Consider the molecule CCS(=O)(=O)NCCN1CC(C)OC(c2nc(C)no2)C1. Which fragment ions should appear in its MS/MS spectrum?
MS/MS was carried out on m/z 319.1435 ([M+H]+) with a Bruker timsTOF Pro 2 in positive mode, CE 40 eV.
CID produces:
136.0431,999
112.0762,465
205.1009,302
126.0918,246
98.0969,211
235.1119,160
100.0763,150
210.1242,131
207.1165,127
196.1088,103
70.0658,79
83.0248,72
84.0815,70
99.0665,68
113.1076,65
83.0610,57
108.0119,55
142.1106,54
72.0816,52
96.0814,47
